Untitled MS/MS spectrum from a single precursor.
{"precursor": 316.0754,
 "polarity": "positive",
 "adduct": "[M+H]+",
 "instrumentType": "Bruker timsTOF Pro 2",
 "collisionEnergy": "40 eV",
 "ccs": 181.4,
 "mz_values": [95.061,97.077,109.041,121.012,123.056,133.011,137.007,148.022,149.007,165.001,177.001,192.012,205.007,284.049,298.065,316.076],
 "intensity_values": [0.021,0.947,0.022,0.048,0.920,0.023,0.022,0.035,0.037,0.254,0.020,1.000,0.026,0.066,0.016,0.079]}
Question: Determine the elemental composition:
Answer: C15H13N3O3S
Question: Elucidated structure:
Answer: Cc1cc(C(=O)Nc2ccc3sc(C(=O)O)cc3c2)n(C)n1
